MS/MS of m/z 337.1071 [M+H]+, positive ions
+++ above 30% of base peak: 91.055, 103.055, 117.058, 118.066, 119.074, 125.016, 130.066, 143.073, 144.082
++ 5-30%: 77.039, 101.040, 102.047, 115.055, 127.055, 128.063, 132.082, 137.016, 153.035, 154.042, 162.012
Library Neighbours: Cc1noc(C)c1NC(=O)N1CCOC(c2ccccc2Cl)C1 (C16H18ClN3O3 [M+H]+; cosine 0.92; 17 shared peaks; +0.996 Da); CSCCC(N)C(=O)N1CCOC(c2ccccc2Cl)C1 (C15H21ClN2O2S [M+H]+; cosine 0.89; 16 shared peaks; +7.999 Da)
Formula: C15H17ClN4O3
Precursor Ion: C15H18ClN4O3+
Fragments: 144.082 C10H10N+, 130.066 C9H8N+, 125.016 C7H6Cl+, 119.074 C8H9N+, 118.066 C8H8N+
Name: 2-(2-chlorophenyl)-N-[(4-methyl-1,2,5-oxadiazol-3-yl)methyl]morpholine-4-carboxamide
Smiles: Cc1nonc1CNC(=O)N1CCOC(c2ccccc2Cl)C1
Instrument: Bruker timsTOF Pro 2
Collision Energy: 60 eV
Ccs: 175.6
